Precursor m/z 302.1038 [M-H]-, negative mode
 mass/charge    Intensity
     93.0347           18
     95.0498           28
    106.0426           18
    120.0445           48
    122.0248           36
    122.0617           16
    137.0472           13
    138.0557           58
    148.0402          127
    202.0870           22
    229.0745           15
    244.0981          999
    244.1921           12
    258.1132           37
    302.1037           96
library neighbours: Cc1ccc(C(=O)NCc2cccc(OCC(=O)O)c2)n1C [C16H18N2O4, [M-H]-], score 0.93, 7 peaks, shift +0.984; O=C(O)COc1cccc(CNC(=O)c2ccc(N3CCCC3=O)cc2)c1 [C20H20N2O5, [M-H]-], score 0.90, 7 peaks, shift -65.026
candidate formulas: C16H17NO5 (+1.3 ppm), C9H20ClF2N5S (+4.9 ppm), C17H18FNOS (+5.8 ppm); 38 CHNOPSFCl formulas within 10 ppm
formula: C16H17NO5
neutral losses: CO2 (carbon dioxide) to 258.1132
smiles: Cc1cc(C(=O)NCc2cccc(OCC(=O)O)c2)c(C)o1
instrument: Bruker timsTOF Pro 2
collision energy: 20/40/60 eV combined
ccs: 172.6
